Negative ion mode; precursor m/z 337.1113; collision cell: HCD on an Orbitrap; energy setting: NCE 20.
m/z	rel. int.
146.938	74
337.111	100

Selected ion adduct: [M+Cl]-
Formulas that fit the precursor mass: C10H16F2N8O (+1.3 ppm), C9H23FN4O4S (-1.7 ppm), C17H19FN2O2 (-3.8 ppm), C10H24FN2O5P (+4.0 ppm), C15H18F4N2 (+4.3 ppm); 16 CHNOPSFCl formulas within 5 ppm
Composition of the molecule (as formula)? C17H19FN2O2
